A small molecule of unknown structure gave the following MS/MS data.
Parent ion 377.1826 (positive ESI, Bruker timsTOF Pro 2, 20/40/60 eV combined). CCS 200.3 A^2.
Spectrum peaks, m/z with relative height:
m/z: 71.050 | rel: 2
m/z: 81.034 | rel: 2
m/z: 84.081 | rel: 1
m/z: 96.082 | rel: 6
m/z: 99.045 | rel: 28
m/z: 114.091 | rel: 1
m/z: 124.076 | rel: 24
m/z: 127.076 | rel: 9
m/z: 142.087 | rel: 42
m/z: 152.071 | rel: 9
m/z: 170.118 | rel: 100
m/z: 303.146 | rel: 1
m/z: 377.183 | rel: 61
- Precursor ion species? [M+H]+
- Molecular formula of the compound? C18H24N4O5
- What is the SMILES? CCOC(=O)C1CCCN(CC(=O)Nc2cc(C(N)=O)cc(C(N)=O)c2)C1
